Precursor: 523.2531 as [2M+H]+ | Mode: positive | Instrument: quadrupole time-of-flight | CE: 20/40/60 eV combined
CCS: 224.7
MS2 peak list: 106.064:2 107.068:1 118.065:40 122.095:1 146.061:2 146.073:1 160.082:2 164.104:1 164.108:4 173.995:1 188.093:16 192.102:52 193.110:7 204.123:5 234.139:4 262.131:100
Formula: C12H15N5O2
Fragments: 262.131 C12H16N5O2+, 192.102 C11H14NO2+, 118.065 C8H8N+
Smiles: c1cc(NC(=O)COCC)ccc1Cc1nnn[nH]1
